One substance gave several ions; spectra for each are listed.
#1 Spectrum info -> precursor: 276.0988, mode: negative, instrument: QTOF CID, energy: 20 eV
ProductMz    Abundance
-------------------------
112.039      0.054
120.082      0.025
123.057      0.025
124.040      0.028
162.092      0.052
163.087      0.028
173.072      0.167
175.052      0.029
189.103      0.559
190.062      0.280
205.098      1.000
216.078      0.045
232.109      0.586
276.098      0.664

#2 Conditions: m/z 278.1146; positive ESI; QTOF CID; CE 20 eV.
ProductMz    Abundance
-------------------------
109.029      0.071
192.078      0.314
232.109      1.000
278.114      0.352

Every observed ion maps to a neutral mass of 277.1061 from 276.0988 as [M-H]-, 277.1073 from 278.1146 as [M+H]+.
{"formula": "C13H15N3O4", "fragments": "from the [M+H]+ precursor, 232.109 C12H14N3O2+, 192.078 C9H10N3O2+, 109.029 C6H5O2+", "smiles": "Cc1cc(C(=O)Nc2cnn(C(C)(C)C(=O)O)c2)co1"}
